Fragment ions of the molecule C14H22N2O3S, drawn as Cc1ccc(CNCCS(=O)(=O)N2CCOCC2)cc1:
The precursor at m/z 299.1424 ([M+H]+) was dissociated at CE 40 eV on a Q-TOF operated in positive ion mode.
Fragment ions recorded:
77.0392 [5] 79.0550 [6] 103.0548 [6] 105.0702 [100]
